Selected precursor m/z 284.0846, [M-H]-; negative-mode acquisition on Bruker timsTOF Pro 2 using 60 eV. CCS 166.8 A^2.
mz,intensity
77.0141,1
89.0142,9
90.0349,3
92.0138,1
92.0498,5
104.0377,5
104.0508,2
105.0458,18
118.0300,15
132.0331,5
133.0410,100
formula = C15H12FN3O2
smiles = Cc1ccn(CC(=O)Nc2ccccc2F)c(=O)c1C#N
